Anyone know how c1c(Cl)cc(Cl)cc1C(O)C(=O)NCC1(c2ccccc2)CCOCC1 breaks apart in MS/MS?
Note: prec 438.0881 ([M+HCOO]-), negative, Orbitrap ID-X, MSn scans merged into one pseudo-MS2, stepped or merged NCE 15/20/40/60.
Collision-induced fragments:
**high, 30-100%** 392.082
**mid, 5-30%** 138.996; 174.972
**low, 0-5%** 44.998; 85.017; 144.962; 172.956; 246.114
